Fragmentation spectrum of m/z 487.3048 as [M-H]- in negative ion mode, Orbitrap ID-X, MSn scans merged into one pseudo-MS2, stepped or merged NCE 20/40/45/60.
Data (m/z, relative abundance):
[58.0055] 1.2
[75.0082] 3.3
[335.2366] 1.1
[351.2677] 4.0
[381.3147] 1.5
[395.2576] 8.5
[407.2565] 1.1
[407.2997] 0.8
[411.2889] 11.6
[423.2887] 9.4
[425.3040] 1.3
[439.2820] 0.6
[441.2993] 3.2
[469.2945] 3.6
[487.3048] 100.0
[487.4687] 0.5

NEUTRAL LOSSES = H2O (water) to 469.2945, CH2O2 (formic acid (or H2O + CO)) to 441.2993
FORMULA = C29H44O6
GROUPS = carboxylic acid; alcohol
SMILES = CC1(C)CCC2(C(=O)O)CCC3=C(CCC4C3(C)CCC3C4(C)CC(O)C(O)C3(C)C(=O)O)C2C1
NAME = Polygalic acid
REPORTED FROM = Bellis perennis
